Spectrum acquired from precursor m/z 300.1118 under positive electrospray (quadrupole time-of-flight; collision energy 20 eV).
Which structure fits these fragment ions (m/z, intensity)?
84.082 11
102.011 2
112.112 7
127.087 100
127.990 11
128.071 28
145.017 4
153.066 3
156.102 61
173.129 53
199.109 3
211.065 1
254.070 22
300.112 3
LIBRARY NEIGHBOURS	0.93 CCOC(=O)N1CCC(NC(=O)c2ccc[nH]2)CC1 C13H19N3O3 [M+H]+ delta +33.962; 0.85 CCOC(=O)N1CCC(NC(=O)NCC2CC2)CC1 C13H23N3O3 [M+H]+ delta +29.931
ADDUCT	[M+H]+
FORMULA	C13H18ClN3O3
DIAGNOSTIC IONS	84.082 = tetrahydropyridinium (piperidine type)
GROUPS	amide, carbamate, piperidine, aryl chloride
SMILES	[nH]1cc(Cl)cc1C(=O)NC1CCN(C(=O)OCC)CC1
